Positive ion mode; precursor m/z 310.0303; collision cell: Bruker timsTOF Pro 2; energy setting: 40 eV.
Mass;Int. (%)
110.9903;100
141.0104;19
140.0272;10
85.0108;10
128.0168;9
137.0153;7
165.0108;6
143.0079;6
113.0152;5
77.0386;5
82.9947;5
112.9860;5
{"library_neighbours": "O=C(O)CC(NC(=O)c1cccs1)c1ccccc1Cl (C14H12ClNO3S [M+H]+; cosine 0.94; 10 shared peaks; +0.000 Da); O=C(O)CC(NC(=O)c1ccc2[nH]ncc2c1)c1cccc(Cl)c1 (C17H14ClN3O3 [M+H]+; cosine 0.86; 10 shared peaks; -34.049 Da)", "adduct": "[M+H]+", "candidate_formulas": "C7H11F4N3O2S2 (+0.5 ppm), C14H12ClNO3S (+1.2 ppm), C14H6F3NO4 (-6.0 ppm); 76 CHNOPSFCl formulas within 10 ppm", "formula": "C14H12ClNO3S", "precursor_ion": "C14H13ClNO3S+", "fragments": "140.0272 C7H7ClN+, 137.0153 C8H6Cl+, 128.0168 C5H6NOS+, 110.9903 C5H3OS+, 85.0108 C4H5S+", "rdbe": "9", "groups": "carboxylic acid; amide; benzene ring; thiophene; aryl chloride", "smiles": "O=C(O)CC(NC(=O)c1ccsc1)c1ccccc1Cl"}
